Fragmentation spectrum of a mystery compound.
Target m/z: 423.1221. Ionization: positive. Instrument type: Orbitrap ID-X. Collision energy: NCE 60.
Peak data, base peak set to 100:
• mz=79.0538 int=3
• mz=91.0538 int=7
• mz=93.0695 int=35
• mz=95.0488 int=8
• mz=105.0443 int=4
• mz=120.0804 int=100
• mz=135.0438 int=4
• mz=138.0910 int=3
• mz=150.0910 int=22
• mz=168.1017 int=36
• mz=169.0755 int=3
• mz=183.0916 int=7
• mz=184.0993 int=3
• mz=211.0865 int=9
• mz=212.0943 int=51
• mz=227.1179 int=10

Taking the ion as [M+H]+, the neutral mass is 423.1221 - 1.0073 = 422.1148 Da.
Accurate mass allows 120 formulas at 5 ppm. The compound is C22H19ClN4O3 (+0.6 ppm, 15 rings plus double bonds).
Explaining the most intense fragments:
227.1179 C14H15N2O+, loss of C8H5ClN2O2
211.0865 C13H11N2O+, loss of C9H9ClN2O2
150.0910 C9H12NO+, loss of C13H8ClN3O2
120.0804 C8H10N+, loss of C14H10ClN3O3
91.0538 C7H7+, loss of C15H13ClN4O3
Confirmed: COc1c(C)cnc(Cn2cccc(-c3nc(-c4ccccc4Cl)no3)c2=O)c1C (C22H19ClN4O3).
